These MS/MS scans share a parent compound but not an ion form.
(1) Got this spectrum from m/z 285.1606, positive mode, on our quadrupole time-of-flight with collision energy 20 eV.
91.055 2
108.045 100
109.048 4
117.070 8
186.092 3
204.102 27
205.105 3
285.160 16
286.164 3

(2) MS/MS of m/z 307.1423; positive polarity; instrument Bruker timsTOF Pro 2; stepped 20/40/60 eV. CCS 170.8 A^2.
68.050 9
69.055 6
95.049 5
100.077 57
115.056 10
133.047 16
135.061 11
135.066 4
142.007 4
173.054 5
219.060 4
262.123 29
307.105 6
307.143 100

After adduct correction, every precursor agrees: 284.1533 from 285.1606 as [M+H]+, 284.1531 from 307.1423 as [M+Na]+.
MolecularFormula: C17H20N2O2. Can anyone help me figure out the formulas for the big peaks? from the [M+H]+ precursor, 204.102 C12H14NO2+, 117.070 C9H9+, 108.045 C6H6NO+. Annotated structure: c1cccc(CC2COCCN2C(=O)c2cccn2C)c1. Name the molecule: (3S)-3-benzyl-4-(1-methyl-1H-pyrrole-2-carbonyl)morpholine.
